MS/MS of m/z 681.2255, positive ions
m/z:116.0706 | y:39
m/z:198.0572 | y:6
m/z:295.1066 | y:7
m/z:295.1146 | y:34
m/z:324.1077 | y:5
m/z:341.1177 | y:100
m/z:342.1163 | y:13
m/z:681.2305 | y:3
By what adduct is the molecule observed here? [2M+H]+. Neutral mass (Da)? 340.1093. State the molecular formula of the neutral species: C15H20N2O5S. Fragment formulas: 198.0572 C9H12NO2S+, 116.0706 C5H10NO2+. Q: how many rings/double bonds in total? 7. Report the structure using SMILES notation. CNS(=O)(=O)c1ccc(CCC(=O)N2CCCC2C(=O)O)cc1. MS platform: Bruker timsTOF Pro 2. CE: 20/40/60 eV combined. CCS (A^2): 234.3.
